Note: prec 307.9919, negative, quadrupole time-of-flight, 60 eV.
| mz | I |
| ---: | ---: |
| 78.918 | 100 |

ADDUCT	[M-H]-
FORMULA	C13H12BrNO3
PRECURSOR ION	C13H11BrNO3-
FRAGMENTS	78.918 Br-
DIAGNOSTIC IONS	78.918 = bromide
SMILES	c12ccc(Br)cc1N(C(=O)C1(C(=O)O)CC1)CC2
